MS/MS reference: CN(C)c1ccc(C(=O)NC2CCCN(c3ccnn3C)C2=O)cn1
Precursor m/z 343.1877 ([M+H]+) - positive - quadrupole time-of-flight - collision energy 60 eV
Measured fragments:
MINOR (<5%): [166.0982 [C8H12N3O+] 107.0608 [C6H7N2+] 148.0879 [C8H10N3+] 137.0953 110.0718 [C5H8N3+] 104.0500 [C7H6N+]]
MODERATE (5-30%): [121.0772 [C7H9N2+] 122.0846 [C7H10N2+] 150.1037 [C8H12N3+] 136.0878 [C7H10N3+] 79.0423 [C5H5N+] 108.0586 135.0564 [C7H7N2O+] 80.0500 [C5H6N+] 106.0532 [C6H6N2+] 93.0577 [C6H7N+] 92.0502 [C6H6N+] 190.0985 [C10H12N3O+]]
MAJOR (>30%): [149.0720 [C8H9N2O+] 94.0658]
